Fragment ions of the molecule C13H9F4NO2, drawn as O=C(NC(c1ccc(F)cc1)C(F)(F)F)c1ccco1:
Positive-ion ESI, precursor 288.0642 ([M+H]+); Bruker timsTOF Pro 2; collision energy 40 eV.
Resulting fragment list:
over 30%	127.0360; 177.0330
5 to 30%	95.0133
Collision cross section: 155.4
